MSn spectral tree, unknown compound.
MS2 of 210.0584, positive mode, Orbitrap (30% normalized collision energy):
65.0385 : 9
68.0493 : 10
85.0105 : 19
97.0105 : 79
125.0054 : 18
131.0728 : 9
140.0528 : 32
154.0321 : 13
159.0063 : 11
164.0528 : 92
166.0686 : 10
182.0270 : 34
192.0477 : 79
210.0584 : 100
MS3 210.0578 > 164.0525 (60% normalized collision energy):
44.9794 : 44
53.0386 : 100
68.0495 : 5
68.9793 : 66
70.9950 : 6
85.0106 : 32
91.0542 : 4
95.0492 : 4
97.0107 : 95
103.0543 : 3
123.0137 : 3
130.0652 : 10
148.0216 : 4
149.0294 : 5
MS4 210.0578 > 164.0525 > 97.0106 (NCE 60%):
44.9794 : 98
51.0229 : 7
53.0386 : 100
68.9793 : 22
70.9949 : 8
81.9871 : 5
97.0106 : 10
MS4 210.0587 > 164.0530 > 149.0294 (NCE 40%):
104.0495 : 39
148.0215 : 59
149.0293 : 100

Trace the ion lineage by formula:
C10H12NO2S+ -(CH2O2)-> C9H10NS+ -(CH3)-> C8H7NS+
ADDUCT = [M+H]+
FORMULA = C10H11NO2S
SMILES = O=C(O)c1sc(C2CC2)nc1C1CC1
NAME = dicyclopropyl-1,3-thiazole-5-carboxylic acid
